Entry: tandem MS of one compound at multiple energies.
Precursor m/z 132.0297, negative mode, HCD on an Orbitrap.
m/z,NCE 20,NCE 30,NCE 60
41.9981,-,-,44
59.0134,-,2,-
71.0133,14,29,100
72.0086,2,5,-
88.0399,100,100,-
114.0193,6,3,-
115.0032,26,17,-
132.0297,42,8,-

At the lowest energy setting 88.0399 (C3H6NO2-) is the base peak; at the highest, 71.0133 (C3H3O2-) is.
ADDUCT	[M-H]-
FRAGMENTS	115.0032 C4H3O4-; 88.0399 C3H6NO2-; 71.0133 C3H3O2-
FORMULA	C4H7NO4
CLASS	Organic acids and derivatives > Carboxylic acids and derivatives > Amino acids, peptides, and analogues
SMILES	NC(CC(=O)O)C(=O)O
